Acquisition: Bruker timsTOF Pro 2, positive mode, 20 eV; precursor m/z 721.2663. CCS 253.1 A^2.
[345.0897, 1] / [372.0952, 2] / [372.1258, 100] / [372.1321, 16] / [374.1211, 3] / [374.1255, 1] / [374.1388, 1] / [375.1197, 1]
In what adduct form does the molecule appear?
[2M+Na]+
Formula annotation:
C16H20FN5OS
What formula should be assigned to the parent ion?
C32H40F2N10NaO2S2+
